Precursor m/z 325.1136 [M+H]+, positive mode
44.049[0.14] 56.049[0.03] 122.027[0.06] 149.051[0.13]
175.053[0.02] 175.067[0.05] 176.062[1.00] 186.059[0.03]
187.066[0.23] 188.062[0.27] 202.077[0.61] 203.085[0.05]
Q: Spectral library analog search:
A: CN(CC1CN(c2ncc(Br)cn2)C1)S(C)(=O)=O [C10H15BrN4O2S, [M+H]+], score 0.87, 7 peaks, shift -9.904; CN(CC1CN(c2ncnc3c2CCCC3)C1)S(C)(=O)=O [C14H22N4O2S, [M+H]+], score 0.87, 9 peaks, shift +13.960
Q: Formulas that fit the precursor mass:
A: C9H20F4N4S2 (-0.7 ppm), C14H17FN4O2S (+2.2 ppm), C11H16ClF3N6 (-4.3 ppm); 28 CHNOPSFCl formulas within 5 ppm
Q: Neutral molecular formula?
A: C14H17FN4O2S
Q: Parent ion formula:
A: C14H18FN4O2S+
Q: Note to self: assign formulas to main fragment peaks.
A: 202.077 C11H9FN3+; 188.062 C10H7FN3+; 187.066 C11H8FN2+; 176.062 C9H7FN3+; 175.067 C10H8FN2+; 149.051 C8H6FN2+; 122.027 C3H8NO2S+; 44.049 C2H6N+
Q: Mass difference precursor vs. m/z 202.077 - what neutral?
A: C3H9NO2S
Q: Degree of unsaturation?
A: 8
Q: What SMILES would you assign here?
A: CN(CC1CN(c2ncnc3cc(F)ccc23)C1)S(C)(=O)=O
Q: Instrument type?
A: Orbitrap ID-X
Q: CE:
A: NCE 60%
